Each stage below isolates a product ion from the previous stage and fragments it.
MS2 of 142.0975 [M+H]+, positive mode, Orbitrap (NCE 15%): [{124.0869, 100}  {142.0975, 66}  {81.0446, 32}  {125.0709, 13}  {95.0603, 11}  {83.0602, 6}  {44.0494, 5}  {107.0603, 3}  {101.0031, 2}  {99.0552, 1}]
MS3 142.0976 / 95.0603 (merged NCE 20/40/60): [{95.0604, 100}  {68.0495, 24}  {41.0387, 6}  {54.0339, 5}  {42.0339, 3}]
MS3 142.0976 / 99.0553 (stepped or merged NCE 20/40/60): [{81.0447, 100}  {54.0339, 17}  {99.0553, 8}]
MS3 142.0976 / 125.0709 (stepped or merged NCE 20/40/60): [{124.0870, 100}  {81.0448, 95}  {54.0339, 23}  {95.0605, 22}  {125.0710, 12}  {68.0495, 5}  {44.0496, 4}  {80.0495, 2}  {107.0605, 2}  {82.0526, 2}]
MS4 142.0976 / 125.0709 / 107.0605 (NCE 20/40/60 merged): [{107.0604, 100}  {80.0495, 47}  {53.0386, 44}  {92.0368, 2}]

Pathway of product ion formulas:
C6H12N3O+, minus CH5NO gives C5H7N2+
C6H12N3O+, minus C2H5N gives C4H7N2O+
C6H12N3O+, minus H3N gives C6H9N2O+, minus H2O gives C6H7N2+
Formula	C6H11N3O
Name	L-histidinol
Smiles	NC(CO)Cc1cnc[nH]1
Main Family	Enterobacteriaceae
